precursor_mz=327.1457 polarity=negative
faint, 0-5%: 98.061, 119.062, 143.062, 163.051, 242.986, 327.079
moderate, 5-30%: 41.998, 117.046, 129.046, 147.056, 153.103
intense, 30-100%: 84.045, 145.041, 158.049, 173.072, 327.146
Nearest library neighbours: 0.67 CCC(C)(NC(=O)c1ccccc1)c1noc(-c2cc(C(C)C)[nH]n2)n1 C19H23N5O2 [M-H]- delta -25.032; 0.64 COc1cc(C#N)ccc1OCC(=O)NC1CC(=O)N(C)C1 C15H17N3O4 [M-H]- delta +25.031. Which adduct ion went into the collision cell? [M-H]-. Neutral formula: C17H20N4O3. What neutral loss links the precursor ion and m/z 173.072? C7H10N2O2. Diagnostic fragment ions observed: 41.998 = cyanate. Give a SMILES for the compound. C(=O)(C1CC(=O)Nc2ncccc21)N1CCN(C(=O)C2CC2)CC1. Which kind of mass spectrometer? Orbitrap ID-X, MSn scans merged into one pseudo-MS2. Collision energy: NCE 20/40/45/60 merged.
